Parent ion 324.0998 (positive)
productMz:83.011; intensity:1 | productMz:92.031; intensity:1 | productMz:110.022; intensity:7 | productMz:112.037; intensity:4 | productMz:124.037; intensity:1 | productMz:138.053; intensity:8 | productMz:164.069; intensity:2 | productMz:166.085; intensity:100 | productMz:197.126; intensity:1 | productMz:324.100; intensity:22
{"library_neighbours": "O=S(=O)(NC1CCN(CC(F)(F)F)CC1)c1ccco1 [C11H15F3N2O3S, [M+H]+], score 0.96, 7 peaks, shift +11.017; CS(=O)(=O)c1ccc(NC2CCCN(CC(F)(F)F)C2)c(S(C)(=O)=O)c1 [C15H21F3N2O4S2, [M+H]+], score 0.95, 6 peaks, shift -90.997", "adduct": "[M+H]+", "candidate_formulas": "C15H18NO5P (+0.8 ppm), C20H12F3N (+1.1 ppm), C12H16F3N3O2S (+3.1 ppm), C10H13N9O2S (+3.8 ppm); 63 CHNOPSFCl formulas within 10 ppm", "formula": "C12H16F3N3O2S", "fragments": "166.085 C7H11F3N+; 138.053 C5H7F3N+; 110.022 C3H3F3N+", "rdbe": "5", "groups": "amide, tertiary amine, piperidine, thiazole, trifluoromethyl", "smiles": "CN(C(=O)c1csc(=O)[nH]1)C1CCN(CC(F)(F)F)CC1", "instrument": "Bruker timsTOF Pro 2", "collision_energy": "20/40/60 eV combined", "ccs": "168.9"}
